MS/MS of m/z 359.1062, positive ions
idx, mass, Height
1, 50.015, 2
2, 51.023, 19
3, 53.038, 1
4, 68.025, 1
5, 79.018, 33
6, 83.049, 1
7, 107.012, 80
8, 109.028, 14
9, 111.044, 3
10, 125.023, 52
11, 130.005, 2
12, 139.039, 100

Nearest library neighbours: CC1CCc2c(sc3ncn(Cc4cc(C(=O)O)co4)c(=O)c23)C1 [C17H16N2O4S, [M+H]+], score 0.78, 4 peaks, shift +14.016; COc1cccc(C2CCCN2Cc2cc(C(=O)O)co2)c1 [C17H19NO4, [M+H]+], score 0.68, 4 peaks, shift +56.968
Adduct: [M+H]+
Elemental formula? C18H18N2O4S
What's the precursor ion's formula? C18H19N2O4S+
MS2 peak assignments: 139.039 C7H7O3+; 125.023 C6H5O3+; 111.044 C6H7O2+; 109.028 C6H5O2+; 107.012 C6H3O2+; 79.018 C5H3O+; 51.023 C4H3+
Any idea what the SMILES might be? COC(=O)c1coc(Cn2cnc3sc4c(c3c2=O)CCC(C)C4)c1
Which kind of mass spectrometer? Orbitrap ID-X
Collision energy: NCE 60
